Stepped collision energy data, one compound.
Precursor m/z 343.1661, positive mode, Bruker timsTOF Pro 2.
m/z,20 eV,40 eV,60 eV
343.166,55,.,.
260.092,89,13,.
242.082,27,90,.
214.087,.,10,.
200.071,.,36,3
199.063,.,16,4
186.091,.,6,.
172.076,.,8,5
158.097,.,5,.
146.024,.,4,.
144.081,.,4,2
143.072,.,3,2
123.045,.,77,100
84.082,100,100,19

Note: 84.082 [C5H10N+] is the top peak at low CE, replaced by 123.045 [C7H7O2+] once the energy is high.
Question: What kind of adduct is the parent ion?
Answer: [M+H]+
Question: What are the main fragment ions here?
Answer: 260.092 C14H14NO4+; 242.082 C14H12NO3+; 200.071 C12H10NO2+; 199.063 C12H9NO2+; 123.045 C7H7O2+; 84.082 C5H10N+
Question: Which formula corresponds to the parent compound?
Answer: C19H22N2O4
Question: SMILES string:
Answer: Cc1cc(C)c(C(=O)Nc2cccc(C(=O)OC3CCNCC3)c2)o1
